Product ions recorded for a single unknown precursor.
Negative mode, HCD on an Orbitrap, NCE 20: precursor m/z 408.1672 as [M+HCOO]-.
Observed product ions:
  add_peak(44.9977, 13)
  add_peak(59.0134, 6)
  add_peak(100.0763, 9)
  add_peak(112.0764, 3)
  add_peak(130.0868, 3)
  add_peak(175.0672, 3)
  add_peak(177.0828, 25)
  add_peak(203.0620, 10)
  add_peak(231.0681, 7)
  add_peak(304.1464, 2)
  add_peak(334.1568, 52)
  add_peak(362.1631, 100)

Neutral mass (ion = [M+HCOO]-): 408.1672 - 44.9982 = 363.1690 Da.
27 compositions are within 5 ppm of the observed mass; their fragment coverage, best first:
C17H22FN5O3 -4.6 ppm, 100%
C15H24F3N5S -4.0 ppm, 92%
C12H23ClFN9O -2.2 ppm, 91%
C14H27Cl2N7 -4.1 ppm, 81%
best_formula=C17H22FN5O3 ppm_error=-4.6 rdbe=9
Can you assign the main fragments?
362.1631 C17H21FN5O3-, loss of formic acid from the adduct (CH2O2)
175.0672 C10H8FN2-, loss of C8H15N3O5
130.0868 C6H12NO2-, loss of C12H11FN4O3
112.0764 C6H10NO-, loss of C12H13FN4O4
100.0763 C5H10NO-, loss of C13H13FN4O4
59.0134 C2H3O2-, loss of C16H20FN5O3
Likely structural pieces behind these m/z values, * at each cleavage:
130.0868 *N1CC(C)OC(CO)C1
112.0764 *CC1CN(*)CC(C)O1
100.0763 *C1CN(*)CC(C)O1
59.0134 *OC(*)CO
With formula C17H22FN5O3, the structure that explains the spectrum is Cc1c(NC(=O)N2CC(C)OC(CO)C2)nnn1Cc1cccc(F)c1.
A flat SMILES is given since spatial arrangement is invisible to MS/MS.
